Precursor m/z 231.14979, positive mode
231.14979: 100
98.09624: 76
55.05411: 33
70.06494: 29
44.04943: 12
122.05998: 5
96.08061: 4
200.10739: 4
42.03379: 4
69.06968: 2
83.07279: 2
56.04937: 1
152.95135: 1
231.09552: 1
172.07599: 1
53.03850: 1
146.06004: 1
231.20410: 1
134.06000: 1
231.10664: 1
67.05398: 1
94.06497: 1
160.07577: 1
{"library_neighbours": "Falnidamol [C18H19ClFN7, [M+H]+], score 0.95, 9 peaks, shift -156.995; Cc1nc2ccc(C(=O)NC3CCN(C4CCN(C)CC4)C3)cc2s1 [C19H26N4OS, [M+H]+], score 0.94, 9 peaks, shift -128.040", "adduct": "[M+H]+", "formula": "C14H18N2O", "smiles": "CN1CCC(c2c[nH]c3ccc(O)cc23)CC1", "instrument": "Orbitrap ID-X", "collision_energy": "NCE 20/45/60 merged"}
